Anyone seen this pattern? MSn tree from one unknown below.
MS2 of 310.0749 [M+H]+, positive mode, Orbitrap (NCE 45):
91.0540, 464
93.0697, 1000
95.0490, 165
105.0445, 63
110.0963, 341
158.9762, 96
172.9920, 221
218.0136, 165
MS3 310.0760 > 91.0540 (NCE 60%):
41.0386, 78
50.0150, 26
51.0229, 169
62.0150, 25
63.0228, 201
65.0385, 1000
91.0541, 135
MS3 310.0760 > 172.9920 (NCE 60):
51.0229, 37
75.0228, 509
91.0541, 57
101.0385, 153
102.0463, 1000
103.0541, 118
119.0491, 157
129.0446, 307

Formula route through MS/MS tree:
C16H18Cl2NO+ -(C9H11Cl2NO)-> C7H7+
C16H18Cl2NO+ -(C8H11NO)-> C8H7Cl2+
Molecular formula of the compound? C16H17Cl2NO. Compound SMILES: c1cc(CCC(=O)N2C3C=CCC2CC3)c(Cl)cc1Cl.
